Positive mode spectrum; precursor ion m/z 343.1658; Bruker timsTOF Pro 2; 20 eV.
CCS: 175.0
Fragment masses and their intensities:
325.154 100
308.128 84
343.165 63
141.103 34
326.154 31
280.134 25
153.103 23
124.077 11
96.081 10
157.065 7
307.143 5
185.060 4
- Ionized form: [M+H]+
- Neutral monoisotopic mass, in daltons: 342.1580
- Precursor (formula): C19H23N2O4+
- Determine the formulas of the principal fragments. 325.154 C19H21N2O3+, 308.128 C19H18NO3+, 141.103 C7H13N2O+
- State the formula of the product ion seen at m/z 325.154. C19H21N2O3+
- Neutral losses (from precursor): H2O (water) to 325.154
- Anyone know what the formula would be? C19H22N2O4
- How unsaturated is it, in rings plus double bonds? 10
- Substructures: amide; alcohol; benzene ring; piperidine
- Output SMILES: NC(=O)CC1(O)CCCN(C(=O)COc2ccc3ccccc3c2)C1
